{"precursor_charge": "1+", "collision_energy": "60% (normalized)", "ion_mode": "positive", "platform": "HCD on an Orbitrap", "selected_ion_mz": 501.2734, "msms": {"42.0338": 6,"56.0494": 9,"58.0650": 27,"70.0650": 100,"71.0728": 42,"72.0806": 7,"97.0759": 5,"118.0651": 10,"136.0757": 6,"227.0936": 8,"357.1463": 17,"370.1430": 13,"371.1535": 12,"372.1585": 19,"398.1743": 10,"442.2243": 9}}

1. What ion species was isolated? [M+H]+
2. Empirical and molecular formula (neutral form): C27H32N8O2
3. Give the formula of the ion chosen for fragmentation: C27H33N8O2+
4. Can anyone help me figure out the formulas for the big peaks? 372.1585 C20H18N7O+; 357.1463 C20H17N6O+; 71.0728 C4H9N+; 70.0650 C4H8N+; 58.0650 C3H8N+
5. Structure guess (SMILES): c1(Nc2ncc3c(=O)n(CC=C)n(-c4cccc(C(C)(C)O)n4)c3n2)ccc(N2CCN(C)CC2)cc1
